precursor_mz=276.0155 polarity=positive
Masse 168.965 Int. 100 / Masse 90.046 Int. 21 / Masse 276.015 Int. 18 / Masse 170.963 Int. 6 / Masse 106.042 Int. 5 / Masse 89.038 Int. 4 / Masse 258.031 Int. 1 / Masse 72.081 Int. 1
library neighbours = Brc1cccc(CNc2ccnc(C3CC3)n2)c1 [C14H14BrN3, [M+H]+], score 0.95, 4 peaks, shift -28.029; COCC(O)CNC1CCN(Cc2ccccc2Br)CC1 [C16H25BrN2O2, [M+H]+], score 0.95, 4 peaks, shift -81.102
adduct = [M+H]+
formula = C11H15BrClN
class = Benzene and substituted derivatives / Phenylmethylamines
smiles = CCN(CCCl)Cc1ccccc1Br
name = DSP 4
instrument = Orbitrap ID-X
collision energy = stepped or merged NCE 20/30/60
